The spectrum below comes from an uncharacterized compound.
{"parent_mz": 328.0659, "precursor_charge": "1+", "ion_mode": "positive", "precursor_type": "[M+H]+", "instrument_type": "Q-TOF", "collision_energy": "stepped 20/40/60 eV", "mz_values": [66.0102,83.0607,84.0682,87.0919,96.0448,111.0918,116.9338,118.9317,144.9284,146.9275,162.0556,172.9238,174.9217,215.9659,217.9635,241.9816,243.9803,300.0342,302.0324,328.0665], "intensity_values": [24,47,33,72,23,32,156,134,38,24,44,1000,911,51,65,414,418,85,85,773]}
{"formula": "C13H18BrN3O2", "smiles": "C1CN(C2CCN(C(=O)c3ccc(Br)o3)C2)CCN1", "name": "1-[1-(5-bromofuran-2-carbonyl)pyrrolidin-3-yl]piperazine"}
